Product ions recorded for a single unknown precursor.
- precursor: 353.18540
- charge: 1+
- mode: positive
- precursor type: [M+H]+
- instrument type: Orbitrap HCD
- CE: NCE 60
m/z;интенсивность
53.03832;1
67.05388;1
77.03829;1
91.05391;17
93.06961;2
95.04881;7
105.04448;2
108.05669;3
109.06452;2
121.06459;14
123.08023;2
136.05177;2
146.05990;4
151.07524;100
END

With [M+H]+ as the ion type, we get M = 353.18540 - 1.0073 = 352.1781.
Within 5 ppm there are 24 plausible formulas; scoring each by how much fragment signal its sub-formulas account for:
C16H25ClN6O +0.8 ppm, 100%
C15H25N6O2P +1.3 ppm, 100%
C21H24N2O3 -1.6 ppm, 100%
C14H21FN8O2 +2.8 ppm, 100%
C18H25FN2O4 -4.9 ppm, 100%
Equal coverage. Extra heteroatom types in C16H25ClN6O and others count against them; C21H24N2O3 stands (-1.6 ppm, RDBE 11).
With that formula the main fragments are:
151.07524 C9H11O2+, loss of C12H14N2O
146.05990 C9H8NO+, loss of C12H17NO2
121.06459 C8H9O+, loss of C13H16N2O2
108.05669 C7H8O+, loss of C14H17N2O2
95.04881 C6H7O+, loss of C15H18N2O2
91.05391 C7H7+, loss of C14H18N2O3; benzyl/tropylium
Cleavage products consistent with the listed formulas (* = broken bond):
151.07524 *Cc1cc(OC)cc(OC)c1
The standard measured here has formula C21H24N2O3 and structure COc1cc(CN2CCCC(c3nc4ccccc4o3)C2)cc(OC)c1.
